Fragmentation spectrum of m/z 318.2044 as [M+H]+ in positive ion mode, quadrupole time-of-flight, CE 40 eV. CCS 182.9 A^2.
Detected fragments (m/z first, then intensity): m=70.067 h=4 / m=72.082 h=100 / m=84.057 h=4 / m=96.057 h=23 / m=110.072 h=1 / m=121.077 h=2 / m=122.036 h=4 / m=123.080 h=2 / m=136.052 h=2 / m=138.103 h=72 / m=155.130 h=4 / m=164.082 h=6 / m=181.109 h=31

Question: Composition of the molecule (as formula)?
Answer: C15H23N7O
Question: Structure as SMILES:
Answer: CC1CC1c1cc(NC(=O)Nc2ccn(CCN(C)C)n2)[nH]n1
